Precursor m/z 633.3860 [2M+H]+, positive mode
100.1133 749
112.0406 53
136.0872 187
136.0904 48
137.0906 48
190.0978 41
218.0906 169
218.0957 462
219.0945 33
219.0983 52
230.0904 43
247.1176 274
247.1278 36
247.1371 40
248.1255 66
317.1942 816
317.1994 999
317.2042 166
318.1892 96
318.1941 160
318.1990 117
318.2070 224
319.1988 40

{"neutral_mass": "316.1899", "formula": "C17H24N4O2", "fragments": "247.1176 C12H15N4O2+; 218.0906 C11H12N3O2+; 136.0872 C7H10N3+; 112.0406 C5H6NO2+; 100.1133 C6H14N+", "groups": "amide, lactam", "smiles": "CCC(CC)N1CC(C(=O)Nc2nccnc2C2CC2)CC1=O", "instrument": "Bruker timsTOF Pro 2", "collision_energy": "40 eV", "ccs": "262.2"}
